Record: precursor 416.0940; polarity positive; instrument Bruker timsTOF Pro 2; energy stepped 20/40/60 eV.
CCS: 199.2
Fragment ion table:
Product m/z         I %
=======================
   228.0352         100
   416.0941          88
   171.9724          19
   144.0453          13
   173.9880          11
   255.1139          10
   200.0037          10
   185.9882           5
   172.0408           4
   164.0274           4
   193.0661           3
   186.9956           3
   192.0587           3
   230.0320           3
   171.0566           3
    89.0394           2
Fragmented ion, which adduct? [M+H]+. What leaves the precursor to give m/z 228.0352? C10H8N2O2. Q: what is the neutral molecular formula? C21H19Cl2N3O2. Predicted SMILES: c1cc(Cl)cc(Cl)c1N1CCCC(NC(=O)c2cc3ccccc3c(=O)[nH]2)C1.
